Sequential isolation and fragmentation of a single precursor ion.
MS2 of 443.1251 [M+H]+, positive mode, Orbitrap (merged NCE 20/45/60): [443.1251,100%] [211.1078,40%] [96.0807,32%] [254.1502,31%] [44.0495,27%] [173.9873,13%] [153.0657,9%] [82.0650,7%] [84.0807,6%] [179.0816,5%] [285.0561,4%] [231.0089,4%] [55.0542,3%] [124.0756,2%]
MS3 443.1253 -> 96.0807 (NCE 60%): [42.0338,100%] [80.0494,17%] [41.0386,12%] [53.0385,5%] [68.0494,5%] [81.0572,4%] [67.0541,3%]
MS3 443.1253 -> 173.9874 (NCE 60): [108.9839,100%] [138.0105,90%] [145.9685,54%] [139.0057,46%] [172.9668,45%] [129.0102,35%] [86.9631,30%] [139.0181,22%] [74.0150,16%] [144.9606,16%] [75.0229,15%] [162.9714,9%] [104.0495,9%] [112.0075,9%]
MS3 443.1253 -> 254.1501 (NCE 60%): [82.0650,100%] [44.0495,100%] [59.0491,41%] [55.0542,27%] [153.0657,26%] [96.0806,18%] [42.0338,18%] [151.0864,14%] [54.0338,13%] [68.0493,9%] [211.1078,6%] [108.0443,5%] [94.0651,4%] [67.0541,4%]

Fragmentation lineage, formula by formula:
C19H25Cl2N4O4+ -(C13H15Cl2N3O4)-> C6H10N+
C19H25Cl2N4O4+ -(C12H19N3O4)-> C7H6Cl2N+
C19H25Cl2N4O4+ -(C7H5Cl2NO)-> C12H20N3O3+
Which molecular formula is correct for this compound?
C19H24Cl2N4O4
Structure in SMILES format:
COCCN1C(=O)CN(C2CCN(CC(=O)Nc3ccc(Cl)c(Cl)c3)CC2)C1=O
